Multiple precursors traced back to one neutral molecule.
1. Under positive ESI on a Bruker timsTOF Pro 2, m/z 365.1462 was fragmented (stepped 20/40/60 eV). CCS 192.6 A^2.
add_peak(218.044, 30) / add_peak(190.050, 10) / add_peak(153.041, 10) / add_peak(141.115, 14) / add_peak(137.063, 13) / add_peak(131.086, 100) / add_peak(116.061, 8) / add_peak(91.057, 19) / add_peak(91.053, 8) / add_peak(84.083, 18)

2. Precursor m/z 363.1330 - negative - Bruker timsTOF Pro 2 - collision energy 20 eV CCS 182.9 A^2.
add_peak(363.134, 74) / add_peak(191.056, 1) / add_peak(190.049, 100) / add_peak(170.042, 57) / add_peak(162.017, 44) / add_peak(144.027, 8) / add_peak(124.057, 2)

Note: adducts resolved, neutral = 364.1389 from 365.1462 as [M+H]+; 364.1403 from 363.1330 as [M-H]-.
Formula: C19H19F3N2O2
Fragments: from the [M+H]+ precursor, 218.044 C9H7F3NO2+; 131.086 C10H11+; 116.061 C9H8+; 91.053 C7H7+; 84.083 C5H10N+
Smiles: C1(NC(=O)C(C)n2cc(C(F)(F)F)ccc2=O)CCCc2ccccc21
